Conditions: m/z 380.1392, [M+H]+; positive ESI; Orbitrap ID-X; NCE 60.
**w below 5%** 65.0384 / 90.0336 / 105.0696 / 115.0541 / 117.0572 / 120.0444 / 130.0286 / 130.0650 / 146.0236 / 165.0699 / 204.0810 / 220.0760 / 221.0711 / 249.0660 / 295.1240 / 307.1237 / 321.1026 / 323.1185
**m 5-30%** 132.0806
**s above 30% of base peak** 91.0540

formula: C24H17N3O2
smiles: CN1C(=O)c2ccccc2-n2c(nc3ccccc3c2=O)C1=Cc1ccccc1
name: Benzomalvin B
main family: Trichocomaceae
